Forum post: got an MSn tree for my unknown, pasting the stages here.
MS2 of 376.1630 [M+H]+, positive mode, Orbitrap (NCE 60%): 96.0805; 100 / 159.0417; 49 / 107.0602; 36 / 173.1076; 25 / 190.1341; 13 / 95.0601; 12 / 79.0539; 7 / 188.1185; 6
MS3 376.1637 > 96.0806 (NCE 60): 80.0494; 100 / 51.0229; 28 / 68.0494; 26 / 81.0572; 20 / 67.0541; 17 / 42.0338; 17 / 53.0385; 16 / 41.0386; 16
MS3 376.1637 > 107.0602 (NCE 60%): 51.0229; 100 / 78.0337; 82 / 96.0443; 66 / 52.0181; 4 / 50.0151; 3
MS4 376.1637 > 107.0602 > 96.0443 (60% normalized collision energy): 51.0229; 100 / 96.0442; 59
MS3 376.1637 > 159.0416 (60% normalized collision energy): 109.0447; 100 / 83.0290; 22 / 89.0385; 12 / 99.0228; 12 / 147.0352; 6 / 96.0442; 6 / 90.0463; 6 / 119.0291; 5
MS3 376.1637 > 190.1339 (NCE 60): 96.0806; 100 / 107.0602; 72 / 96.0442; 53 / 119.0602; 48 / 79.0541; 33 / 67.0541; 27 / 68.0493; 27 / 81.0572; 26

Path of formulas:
C20H21F3N3O+ -(C14H11F3N2O)-> C6H10N+
C20H21F3N3O+ -(C14H14F3NO)-> C6H7N2+
C20H21F3N3O+ -(C12H15N3O)-> C8H6F3+
C20H21F3N3O+ -(C9H5F3O)-> C11H16N3+
1. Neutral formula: C20H20F3N3O
2. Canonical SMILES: O=C(Cc1cccc(C(F)(F)F)c1)N1CCC2CN(c3ccccn3)CC21
3. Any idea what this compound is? 1-[5-(pyridin-2-yl)-octahydropyrrolo[3,4-b]pyrrol-1-yl]-2-[3-(trifluoromethyl)phenyl]ethan-1-one
